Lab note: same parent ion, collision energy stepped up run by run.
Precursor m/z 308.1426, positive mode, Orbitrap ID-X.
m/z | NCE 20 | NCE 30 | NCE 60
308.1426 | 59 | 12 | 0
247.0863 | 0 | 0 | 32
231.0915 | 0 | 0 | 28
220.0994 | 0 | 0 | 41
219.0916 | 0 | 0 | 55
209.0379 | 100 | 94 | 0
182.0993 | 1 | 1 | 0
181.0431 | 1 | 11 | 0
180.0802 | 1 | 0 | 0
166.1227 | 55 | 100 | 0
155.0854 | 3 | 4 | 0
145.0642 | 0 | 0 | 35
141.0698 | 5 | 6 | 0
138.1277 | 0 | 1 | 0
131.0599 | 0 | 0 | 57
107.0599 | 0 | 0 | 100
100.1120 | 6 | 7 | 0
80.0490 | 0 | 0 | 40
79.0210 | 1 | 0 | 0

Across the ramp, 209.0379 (C9H9N2O2S+) is the base peak at the low end and 107.0599 (C6H7N2+) at the high end.
{"adduct": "[M+H]+", "fragments": "209.0379 C9H9N2O2S+, 181.0431 C8H9N2OS+, 166.1227 C10H16NO+, 131.0599 C8H7N2+, 107.0599 C6H7N2+, 80.0490 C5H6N+", "formula": "C15H21N3O2S", "smiles": "C1Sc2ncc(C)c(=O)n2C1CC(=O)N1CCC(C)CC1"}
